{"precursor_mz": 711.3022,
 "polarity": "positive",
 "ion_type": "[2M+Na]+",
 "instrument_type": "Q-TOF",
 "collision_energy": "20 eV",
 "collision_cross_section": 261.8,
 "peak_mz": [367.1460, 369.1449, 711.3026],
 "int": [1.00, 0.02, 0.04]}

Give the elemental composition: C19H24N2O2S.
